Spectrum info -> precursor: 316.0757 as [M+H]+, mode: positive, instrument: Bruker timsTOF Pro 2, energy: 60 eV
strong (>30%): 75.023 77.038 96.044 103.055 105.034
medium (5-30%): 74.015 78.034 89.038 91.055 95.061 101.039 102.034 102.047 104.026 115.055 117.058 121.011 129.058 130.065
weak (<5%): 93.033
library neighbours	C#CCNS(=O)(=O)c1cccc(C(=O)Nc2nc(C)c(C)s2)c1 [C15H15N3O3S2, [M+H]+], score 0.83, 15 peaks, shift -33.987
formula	C15H13N3O3S
diagnostic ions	105.034 = benzoyl; 77.038 = phenyl
smiles	C#CCNS(=O)(=O)c1cccc(C(=O)Nc2ccncc2)c1
